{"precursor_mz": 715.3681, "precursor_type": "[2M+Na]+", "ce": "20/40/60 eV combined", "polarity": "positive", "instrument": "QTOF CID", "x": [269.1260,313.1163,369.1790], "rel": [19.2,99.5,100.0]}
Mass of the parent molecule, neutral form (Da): 346.1893. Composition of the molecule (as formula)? C19H26N2O4. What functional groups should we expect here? amide; carbamate; benzene ring. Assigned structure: C1CCC(C(=O)N2CCCc3c(NC(=O)OC(C)(C)C)cccc32)O1.
